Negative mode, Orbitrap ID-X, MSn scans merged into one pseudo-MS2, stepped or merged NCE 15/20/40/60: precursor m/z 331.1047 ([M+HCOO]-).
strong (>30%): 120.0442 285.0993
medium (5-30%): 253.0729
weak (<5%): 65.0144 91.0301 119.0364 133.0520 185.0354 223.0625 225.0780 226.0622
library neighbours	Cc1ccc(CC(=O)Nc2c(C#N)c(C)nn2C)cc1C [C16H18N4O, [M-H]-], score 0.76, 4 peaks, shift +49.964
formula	C14H14N4O3
smiles	COc1cc2c(cc1CNc1n[nH]c(C)c1C#N)OCO2
